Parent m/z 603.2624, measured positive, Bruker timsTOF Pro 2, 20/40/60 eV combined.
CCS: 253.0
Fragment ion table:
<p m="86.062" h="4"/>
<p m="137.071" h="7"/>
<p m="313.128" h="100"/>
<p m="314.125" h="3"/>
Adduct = [2M+Na]+
Formula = C14H18N4O3
Smiles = c1ccc(C(N)=O)cc1CNC(=O)N1CCNC(=O)CC1
Name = N-[(3-carbamoylphenyl)methyl]-5-oxo-1,4-diazepane-1-carboxamide
